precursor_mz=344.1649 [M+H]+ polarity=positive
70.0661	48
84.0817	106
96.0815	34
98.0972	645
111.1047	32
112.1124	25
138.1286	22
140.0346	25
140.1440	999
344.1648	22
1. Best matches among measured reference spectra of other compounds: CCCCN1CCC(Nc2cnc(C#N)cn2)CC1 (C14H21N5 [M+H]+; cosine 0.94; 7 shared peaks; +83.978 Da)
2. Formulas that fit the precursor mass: C15H23ClFN5O (+0.3 ppm), C20H22FNO3 (-2.2 ppm), C15H25N3O4S (+3.0 ppm), C16H26NO5P (+8.1 ppm), C12H27ClFN5OS (-9.5 ppm); 50 CHNOPSFCl formulas within 10 ppm
3. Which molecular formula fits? C15H25N3O4S
4. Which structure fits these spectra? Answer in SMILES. c1c(S(=O)(=O)NC2CCN(CCCC)CC2)cc(C(=O)O)n1C
5. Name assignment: 4-[(1-butylpiperidin-4-yl)sulfamoyl]-1-methyl-1H-pyrrole-2-carboxylic acid
6. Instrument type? Bruker timsTOF Pro 2
7. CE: 40 eV
8. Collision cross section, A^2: 183.4
